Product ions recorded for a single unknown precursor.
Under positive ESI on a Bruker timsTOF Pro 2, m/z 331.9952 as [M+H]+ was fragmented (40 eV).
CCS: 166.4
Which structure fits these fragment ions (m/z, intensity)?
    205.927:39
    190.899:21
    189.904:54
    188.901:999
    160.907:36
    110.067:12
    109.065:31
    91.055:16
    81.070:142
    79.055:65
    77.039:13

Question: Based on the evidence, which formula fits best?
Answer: C12H14BrNO3S
Question: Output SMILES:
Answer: O=C(NCC(CC1CC1)C(=O)O)c1cc(Br)cs1
